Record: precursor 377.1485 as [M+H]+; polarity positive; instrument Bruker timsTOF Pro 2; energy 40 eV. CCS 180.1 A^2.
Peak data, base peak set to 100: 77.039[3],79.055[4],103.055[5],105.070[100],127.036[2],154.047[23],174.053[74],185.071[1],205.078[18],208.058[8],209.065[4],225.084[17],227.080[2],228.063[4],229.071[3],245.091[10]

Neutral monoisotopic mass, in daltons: 376.1399. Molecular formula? C20H19F3N2O2. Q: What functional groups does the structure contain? amide, lactam, benzene ring, trifluoromethyl. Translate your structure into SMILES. CC(C(=O)NC1CCN(c2ccccc2C(F)(F)F)C1=O)c1ccccc1. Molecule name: N-{2-oxo-1-[2-(trifluoromethyl)phenyl]pyrrolidin-3-yl}-2-phenylpropanamide.
